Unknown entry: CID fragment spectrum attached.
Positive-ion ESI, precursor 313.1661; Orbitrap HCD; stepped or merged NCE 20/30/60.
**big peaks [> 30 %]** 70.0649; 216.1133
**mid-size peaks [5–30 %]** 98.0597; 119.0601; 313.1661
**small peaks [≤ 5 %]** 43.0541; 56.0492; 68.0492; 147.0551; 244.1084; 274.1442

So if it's [M+H]+, the molecule itself is 313.1661 - 1.0073 = 312.1588 Da.
Q: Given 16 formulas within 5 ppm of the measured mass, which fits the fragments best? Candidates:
C8H22FN8O2P +0.3 ppm, 94%
C17H20N4O2 +0.6 ppm, 100%
C9H24N6O4S +2.7 ppm, 94%
C17H20N4O2 is favoured by the fragmentation data (+0.6 ppm; RDBE 10).
Key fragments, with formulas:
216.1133 C12H14N3O+, loss of C5H7NO
119.0601 C7H7N2+, loss of C10H14N2O2
98.0597 C5H8NO+, loss of C12H13N3O
70.0649 C4H8N+, loss of C13H13N3O2; pyrrolinium (proline/pyrrolidine immonium)
Q: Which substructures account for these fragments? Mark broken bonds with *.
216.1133 *Nc1cccc(-c2nc(=O)cc(CC)[nH]2)c1
98.0597 *C(=O)C1CCCN1
70.0649 *C1CCCN1
These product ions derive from N(C(=O)C1CCCN1)c1cccc(-c2nc(=O)cc(CC)[nH]2)c1, molecular formula C17H20N4O2.
